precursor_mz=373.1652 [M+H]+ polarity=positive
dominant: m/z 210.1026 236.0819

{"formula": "C22H20N4O2", "groups": "methoxy, urea, benzene ring, pyridine, imidazole", "smiles": "COc1ccc(CNC(=O)Nc2ccccc2-c2cn3ccccc3n2)cc1", "instrument": "Orbitrap ID-X", "collision_energy": "NCE 20"}
